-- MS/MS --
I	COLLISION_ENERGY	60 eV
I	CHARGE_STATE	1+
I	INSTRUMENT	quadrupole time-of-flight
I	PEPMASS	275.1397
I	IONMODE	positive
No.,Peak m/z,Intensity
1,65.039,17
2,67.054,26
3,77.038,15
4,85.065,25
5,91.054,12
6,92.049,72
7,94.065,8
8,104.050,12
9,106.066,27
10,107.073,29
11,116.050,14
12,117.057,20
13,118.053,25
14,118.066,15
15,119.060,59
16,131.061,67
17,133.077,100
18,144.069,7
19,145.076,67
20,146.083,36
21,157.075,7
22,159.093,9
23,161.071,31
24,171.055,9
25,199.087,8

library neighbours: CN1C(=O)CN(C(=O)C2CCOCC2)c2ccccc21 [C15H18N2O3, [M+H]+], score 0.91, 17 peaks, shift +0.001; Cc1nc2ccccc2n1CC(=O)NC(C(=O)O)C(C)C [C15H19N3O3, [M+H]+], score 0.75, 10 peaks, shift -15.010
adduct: [M+H]+
formula: C15H18N2O3
groups: amide, lactam, benzene ring
smiles: CC1CCC(C(=O)N2CC(=O)N(C)c3ccccc32)O1
